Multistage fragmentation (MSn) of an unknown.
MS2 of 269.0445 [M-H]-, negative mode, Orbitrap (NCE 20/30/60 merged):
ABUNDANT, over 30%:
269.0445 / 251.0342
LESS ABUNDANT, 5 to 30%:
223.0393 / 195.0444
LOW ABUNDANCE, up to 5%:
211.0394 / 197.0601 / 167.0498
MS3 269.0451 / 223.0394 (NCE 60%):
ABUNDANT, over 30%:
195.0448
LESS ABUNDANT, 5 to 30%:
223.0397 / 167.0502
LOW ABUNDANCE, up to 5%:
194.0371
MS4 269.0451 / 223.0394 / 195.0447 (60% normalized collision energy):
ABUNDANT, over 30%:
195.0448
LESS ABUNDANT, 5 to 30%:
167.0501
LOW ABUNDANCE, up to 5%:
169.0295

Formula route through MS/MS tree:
C15H9O5-, minus CH2O2 gives C14H7O3-, minus CO gives C13H7O2-
FORMULA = C15H10O5
NP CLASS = Polyketides; Polycyclic aromatic polyketides
NAME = Lucidin
SMILES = c1(O)c(CO)c(O)cc2c1C(=O)c1ccccc1C2=O
REPORTED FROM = Rubia tinctorum, Rubia wallichiana, Morinda citrifolia and others
